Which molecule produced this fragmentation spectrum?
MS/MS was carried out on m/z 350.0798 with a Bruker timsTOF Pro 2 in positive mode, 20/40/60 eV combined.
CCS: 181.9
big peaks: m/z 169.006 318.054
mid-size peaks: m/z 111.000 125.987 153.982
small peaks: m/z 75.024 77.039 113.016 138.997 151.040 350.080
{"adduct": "[M+H]+", "neutral_mass": "349.0717", "precursor_ion": "C17H17ClNO5+", "fragments": "318.054 C16H13ClNO4+, 169.006 C8H6ClO2+, 125.987 C6H3ClO+", "neutral_losses": "CH4O (methanol) to 318.054", "diagnostic_ions": "77.039 = phenyl", "formula": "C17H16ClNO5", "rdbe": "10", "groups": "ester; amide; methoxy; benzene ring; aryl chloride", "smiles": "COC(=O)c1ccc(NC(=O)c2c(Cl)cccc2OC)cc1OC"}
